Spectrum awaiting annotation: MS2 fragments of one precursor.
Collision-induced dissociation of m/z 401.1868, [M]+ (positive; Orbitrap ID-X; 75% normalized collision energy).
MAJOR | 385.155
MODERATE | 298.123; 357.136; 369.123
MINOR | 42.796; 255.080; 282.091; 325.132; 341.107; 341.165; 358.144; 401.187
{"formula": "C25H25N2O3+", "name": "TMRM", "smiles": "COC(=O)c1ccccc1-c1c2ccc(=[N+](C)C)cc-2oc2cc(N(C)C)ccc12"}
